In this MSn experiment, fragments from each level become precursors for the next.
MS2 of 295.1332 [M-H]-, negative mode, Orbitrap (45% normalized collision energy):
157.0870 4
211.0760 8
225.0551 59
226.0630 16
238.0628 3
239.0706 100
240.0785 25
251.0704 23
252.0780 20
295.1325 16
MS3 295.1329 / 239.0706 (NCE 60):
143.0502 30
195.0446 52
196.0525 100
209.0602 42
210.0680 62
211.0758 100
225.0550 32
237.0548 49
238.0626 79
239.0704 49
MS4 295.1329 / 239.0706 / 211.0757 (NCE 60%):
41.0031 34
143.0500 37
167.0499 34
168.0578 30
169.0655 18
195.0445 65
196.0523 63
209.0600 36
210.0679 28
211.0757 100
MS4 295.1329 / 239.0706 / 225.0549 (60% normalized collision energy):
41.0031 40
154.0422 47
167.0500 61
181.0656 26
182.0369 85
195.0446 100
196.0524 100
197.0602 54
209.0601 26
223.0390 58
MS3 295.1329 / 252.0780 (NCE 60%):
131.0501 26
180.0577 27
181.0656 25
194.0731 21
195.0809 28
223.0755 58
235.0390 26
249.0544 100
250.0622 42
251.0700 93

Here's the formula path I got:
C19H19O3-, minus C4H8 gives C15H11O3-, minus CO gives C14H11O2-
C19H19O3-, minus C4H8 gives C15H11O3-, minus CH2 gives C14H9O3-
C19H19O3-, minus C3H7 gives C16H12O3-
Q: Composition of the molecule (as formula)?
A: C19H20O3
Q: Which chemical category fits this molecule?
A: Benzofurans / Dibenzofurans
Q: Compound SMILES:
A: c1(O)cc(C)cc2oc3cc(O)c(CC=C(C)C)c(C)c3c12
